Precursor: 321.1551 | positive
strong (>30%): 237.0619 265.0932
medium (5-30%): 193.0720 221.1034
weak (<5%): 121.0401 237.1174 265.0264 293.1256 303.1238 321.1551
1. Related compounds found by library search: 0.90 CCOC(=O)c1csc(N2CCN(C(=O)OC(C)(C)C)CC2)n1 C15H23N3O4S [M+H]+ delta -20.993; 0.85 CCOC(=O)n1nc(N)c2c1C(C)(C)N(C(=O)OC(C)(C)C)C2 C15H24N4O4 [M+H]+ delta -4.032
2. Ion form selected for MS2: [M+H]+
3. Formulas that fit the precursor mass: C15H28O3S2 (-0.5 ppm), C15H20N4O4 (-2.0 ppm), C14H24O8 (+2.2 ppm), C14H23F2N2O2P (+4.1 ppm), C10H23F3N4O2S (-4.9 ppm); 15 CHNOPSFCl formulas within 5 ppm
4. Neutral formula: C15H20N4O4
5. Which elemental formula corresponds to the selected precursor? C15H21N4O4+
6. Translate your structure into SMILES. CCOc1ccc(-c2noc(CNC(=O)OC(C)(C)C)n2)cn1
7. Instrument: Orbitrap ID-X
8. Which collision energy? 30% (normalized)
